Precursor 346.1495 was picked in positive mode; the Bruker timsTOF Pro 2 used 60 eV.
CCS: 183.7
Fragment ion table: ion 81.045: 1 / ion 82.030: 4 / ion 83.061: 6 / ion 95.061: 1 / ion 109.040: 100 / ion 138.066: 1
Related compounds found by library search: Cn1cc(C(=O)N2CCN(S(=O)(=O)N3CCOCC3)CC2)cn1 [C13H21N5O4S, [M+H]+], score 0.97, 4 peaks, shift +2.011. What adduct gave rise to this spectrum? [M+H]+. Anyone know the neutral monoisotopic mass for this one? 345.1413. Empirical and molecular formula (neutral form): C14H18F3N5O2. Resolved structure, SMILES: CCC(CC)n1ncc(C(=O)NCc2noc(C(F)(F)F)n2)c1C.
